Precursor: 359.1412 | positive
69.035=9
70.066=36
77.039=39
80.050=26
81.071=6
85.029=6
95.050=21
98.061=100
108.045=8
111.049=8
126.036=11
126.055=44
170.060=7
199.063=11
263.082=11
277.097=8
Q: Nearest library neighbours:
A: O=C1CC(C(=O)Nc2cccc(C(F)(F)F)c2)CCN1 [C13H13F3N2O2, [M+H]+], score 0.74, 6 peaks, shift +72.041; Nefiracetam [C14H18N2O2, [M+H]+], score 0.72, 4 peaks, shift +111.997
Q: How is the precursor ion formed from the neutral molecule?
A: [M+H]+
Q: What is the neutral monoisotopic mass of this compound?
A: 358.1329
Q: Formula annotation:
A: C19H19FN2O4
Q: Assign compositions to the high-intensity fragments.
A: 199.063 C12H9NO2+; 126.055 C6H8NO2+; 98.061 C5H8NO+; 77.039 C6H5+; 70.066 C4H8N+
Q: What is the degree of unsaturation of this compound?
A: 11
Q: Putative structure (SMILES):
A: Fc1cc(NC(=O)C2CCNC(=O)C2)ccc1Oc1ccccc1OC
Q: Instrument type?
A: Bruker timsTOF Pro 2
Q: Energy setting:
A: 60 eV
Q: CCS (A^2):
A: 185.8
